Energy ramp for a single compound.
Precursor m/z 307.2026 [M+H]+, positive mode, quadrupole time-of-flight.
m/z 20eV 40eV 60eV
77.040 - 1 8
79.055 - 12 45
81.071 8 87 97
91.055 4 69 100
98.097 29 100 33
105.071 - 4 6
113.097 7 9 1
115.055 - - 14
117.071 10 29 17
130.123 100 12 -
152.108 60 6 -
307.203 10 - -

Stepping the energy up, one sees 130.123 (C7H16NO+) lose its lead to 91.055 (C7H7+).
formula	C17H26N2O3
smiles	COC1CCCCC1NC(=O)NC(CO)Cc1ccccc1
